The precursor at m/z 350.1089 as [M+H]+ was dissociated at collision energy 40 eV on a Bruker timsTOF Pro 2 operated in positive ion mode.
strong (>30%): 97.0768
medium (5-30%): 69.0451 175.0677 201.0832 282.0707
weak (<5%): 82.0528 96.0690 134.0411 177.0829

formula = C15H16FN5O2S
smiles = CN1CCN(S(=O)(=O)c2ccc(F)cc2C#N)CC1c1ncc[nH]1
